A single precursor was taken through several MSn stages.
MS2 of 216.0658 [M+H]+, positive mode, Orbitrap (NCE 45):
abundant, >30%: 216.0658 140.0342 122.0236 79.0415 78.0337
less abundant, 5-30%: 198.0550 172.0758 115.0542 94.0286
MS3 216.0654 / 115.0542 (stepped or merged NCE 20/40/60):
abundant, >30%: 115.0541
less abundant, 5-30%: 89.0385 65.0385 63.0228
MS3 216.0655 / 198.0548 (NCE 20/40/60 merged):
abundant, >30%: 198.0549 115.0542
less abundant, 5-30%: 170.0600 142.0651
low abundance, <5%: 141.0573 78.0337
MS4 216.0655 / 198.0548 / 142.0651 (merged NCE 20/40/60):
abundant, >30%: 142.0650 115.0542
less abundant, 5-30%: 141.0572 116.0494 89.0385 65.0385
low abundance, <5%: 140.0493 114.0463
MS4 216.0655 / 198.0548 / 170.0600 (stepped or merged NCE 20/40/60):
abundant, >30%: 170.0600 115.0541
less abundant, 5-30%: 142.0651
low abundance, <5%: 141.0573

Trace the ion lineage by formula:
C12H10NO3+, minus H2O gives C12H8NO2+, minus C2O2 gives C10H8N+
C12H10NO3+, minus H2O gives C12H8NO2+, minus CO gives C11H8NO+
1. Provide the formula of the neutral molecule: C12H9NO3
2. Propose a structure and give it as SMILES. O=C(O)c1ccncc1Oc1ccccc1
